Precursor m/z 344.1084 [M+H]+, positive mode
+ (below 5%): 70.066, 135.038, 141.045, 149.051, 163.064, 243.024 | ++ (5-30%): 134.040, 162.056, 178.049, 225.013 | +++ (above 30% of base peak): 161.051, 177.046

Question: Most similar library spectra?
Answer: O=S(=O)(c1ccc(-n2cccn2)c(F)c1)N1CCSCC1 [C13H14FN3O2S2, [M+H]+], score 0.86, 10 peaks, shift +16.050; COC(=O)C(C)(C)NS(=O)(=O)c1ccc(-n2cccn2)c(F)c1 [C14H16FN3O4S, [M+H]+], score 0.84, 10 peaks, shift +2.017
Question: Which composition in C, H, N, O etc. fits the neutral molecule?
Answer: C14H18FN3O4S
Question: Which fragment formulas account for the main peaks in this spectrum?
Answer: 225.013 C9H6FN2O2S+; 161.051 C9H6FN2+; 141.045 C9H5N2+
Question: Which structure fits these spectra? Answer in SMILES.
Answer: COCC(O)CN(C)S(=O)(=O)c1ccc(-n2cccn2)c(F)c1
Question: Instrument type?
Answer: Bruker timsTOF Pro 2
Question: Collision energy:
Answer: 40 eV
Question: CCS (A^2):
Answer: 172.5
